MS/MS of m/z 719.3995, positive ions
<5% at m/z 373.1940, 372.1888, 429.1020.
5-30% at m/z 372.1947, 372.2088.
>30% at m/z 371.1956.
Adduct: [2M+Na]+
Formula: C19H28N2O4
Precursor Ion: C38H56N4NaO8+
Instrument: Bruker timsTOF Pro 2
Collision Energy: 20 eV
Ccs: 274.5
